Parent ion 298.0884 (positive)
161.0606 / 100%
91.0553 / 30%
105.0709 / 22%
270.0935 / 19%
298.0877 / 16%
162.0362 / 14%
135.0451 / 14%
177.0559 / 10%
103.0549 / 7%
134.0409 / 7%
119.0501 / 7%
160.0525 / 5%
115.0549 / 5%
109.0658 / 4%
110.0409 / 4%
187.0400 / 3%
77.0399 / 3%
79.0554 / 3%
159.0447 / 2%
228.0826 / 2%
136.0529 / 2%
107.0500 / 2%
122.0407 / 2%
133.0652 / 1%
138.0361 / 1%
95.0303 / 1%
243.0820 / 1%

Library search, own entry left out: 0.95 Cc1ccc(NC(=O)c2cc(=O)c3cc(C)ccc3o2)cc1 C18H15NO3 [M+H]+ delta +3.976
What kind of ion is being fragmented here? [M+H]+
Anyone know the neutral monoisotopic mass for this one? 297.0801
Candidate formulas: C10H12FN7OS (+1.1 ppm), C17H12FNO3 (+3.4 ppm), C12H12F5NO2 (+7.8 ppm); 41 CHNOPSFCl formulas within 10 ppm
Neutral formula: C17H12FNO3
Fragmentation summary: 270.0935 C16H13FNO2+; 187.0400 C11H7O3+; 110.0409 C6H5FN+
Determine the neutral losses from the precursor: CO (carbon monoxide) to 270.0935
Groups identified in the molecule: amide, benzene ring, aryl fluoride
Putative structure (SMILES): Cc1ccc2oc(C(=O)Nc3ccc(F)cc3)cc(=O)c2c1
Instrument: Bruker timsTOF Pro 2
CE: 40 eV
